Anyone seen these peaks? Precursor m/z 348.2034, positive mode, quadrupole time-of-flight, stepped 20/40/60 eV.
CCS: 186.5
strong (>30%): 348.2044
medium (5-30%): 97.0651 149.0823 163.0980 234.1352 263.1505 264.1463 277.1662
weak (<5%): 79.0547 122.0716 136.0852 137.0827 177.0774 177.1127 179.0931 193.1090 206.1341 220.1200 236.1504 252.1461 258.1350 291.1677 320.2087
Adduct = [M+H]+
Formula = C17H25N5O3
Smiles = CN1CCN(c2cc(N3CCOC4(CCCOC4)C3)ncn2)CC1=O
